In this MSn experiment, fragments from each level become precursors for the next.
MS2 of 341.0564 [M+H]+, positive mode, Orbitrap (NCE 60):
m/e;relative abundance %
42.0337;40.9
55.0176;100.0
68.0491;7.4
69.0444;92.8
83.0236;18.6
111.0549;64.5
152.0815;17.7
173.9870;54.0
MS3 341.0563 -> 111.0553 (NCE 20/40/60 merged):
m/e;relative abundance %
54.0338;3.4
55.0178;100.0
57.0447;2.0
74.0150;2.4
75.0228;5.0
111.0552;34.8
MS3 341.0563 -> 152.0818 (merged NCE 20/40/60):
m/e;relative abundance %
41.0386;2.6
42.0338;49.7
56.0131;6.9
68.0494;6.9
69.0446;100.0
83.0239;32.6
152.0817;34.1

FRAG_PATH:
C14H15Cl2N4O2+ -(C9H8Cl2N2O)-> C5H7N2O+
C14H15Cl2N4O2+ -(C7H5Cl2NO)-> C7H10N3O+
Formula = C14H14Cl2N4O2
Smiles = Cc1noc(C2CN(CC(=O)Nc3ccc(Cl)c(Cl)c3)C2)n1
